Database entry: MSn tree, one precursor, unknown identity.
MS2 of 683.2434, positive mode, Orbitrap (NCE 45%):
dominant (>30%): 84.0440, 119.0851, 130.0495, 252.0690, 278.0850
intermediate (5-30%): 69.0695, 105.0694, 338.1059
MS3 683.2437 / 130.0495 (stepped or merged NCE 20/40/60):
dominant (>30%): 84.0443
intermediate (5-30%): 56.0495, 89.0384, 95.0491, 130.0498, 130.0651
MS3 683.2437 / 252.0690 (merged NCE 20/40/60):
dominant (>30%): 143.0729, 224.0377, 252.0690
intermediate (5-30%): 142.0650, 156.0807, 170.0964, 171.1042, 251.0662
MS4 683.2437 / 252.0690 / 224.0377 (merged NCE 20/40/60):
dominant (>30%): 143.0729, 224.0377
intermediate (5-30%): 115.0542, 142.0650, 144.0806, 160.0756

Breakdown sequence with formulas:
C35H43N2O8S2+, minus C23H29NO5S gives C12H14NO3S+, minus C2H4 gives C10H10NO3S+
In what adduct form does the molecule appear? [M+H]+. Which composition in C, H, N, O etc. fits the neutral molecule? C35H42N2O8S2. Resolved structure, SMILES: CCN1C(=CC=CC=CC=CC2=[N+](CCCCCC(=O)O)c3ccc(S(=O)(=O)O)cc3C2(C)C)C(C)(C)c2cc(S(=O)(=O)[O-])ccc21.
